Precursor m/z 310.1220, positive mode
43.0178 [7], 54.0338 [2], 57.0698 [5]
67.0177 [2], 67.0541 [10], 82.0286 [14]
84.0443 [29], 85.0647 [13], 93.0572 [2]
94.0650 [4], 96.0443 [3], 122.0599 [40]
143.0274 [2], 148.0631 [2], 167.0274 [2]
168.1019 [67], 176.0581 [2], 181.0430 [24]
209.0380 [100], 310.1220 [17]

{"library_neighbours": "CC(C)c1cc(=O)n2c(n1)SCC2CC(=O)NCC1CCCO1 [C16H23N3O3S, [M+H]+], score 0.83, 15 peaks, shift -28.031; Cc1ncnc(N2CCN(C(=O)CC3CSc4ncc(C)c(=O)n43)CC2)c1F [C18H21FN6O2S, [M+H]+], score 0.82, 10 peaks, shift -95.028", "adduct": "[M+H]+", "candidate_formulas": "C14H19N3O3S (0.0 ppm), C12H13F2N7O (-0.8 ppm), C11H17F2N3O5 (+3.5 ppm); 17 CHNOPSFCl formulas within 5 ppm", "formula": "C14H19N3O3S", "precursor_ion": "C14H20N3O3S+", "smiles": "C(C(=O)NCC1CCCO1)C1CSc2ncc(C)c(=O)n21", "instrument": "Orbitrap ID-X, MSn scans merged into one pseudo-MS2", "collision_energy": "stepped or merged NCE 20/30/40/60"}
